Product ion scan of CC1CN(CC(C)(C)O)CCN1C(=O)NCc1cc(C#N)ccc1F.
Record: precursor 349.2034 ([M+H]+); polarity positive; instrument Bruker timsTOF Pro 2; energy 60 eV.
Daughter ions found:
70.066 9 [C4H8N+]; 82.066 8 [C5H8N+]; 84.069 7 [C4H8N2+]; 84.081 25 [C5H10N+]; 85.078 9 [C4H9N2+]; 96.081 7 [C6H10N+]; 97.078 100 [C5H9N2+]; 98.097 33 [C6H12N+]; 99.093 20 [C5H11N2+]; 107.030 12 [C7H4F+]; 112.100 8 [C6H12N2+]; 112.113 54 [C7H14N+]; 126.129 13 [C8H16N+]; 134.041 70 [C8H5FN+]; 140.132 61 [C8H16N2+]; 155.155 45 [C9H19N2+]
